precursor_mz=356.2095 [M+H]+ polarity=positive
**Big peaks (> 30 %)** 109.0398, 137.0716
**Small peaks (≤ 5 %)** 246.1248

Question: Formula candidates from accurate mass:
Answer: C13H27F2N5O4 (-2.5 ppm), C19H25N5O2 (+3.9 ppm), C16H29N5O2S (-5.6 ppm), C18H29NO6 (+7.7 ppm), C12H30FN7S2 (+9.6 ppm); 31 CHNOPSFCl formulas within 10 ppm
Question: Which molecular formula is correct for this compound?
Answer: C19H25N5O2
Question: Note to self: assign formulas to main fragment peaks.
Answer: 137.0716 C7H9N2O+; 109.0398 C5H5N2O+
Question: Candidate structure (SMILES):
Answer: CCn1ncc(C(=O)N2CC3CCCC3(c3nnc(C4CC4)o3)C2)c1C
Question: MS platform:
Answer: Bruker timsTOF Pro 2
Question: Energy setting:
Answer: 40 eV
Question: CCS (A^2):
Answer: 188.4
